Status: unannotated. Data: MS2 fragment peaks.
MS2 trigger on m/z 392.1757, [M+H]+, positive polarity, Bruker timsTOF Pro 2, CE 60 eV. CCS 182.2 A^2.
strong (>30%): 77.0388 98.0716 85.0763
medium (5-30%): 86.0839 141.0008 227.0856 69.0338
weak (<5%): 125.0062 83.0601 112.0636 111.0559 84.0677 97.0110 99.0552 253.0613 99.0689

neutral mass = 391.1678
precursor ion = C18H26N5O3S+
fragments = 141.0008 C6H5O2S+, 98.0716 C4H8N3+, 86.0839 C4H10N2+, 85.0763 C4H9N2+, 77.0388 C6H5+
diagnostic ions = 77.0388 = phenyl
formula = C18H25N5O3S
rdbe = 9
groups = amide, sulfonamide, benzene ring, piperazine
smiles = Cc1nc(C)n(C(C)CC(=O)N2CCN(S(=O)(=O)c3ccccc3)CC2)n1
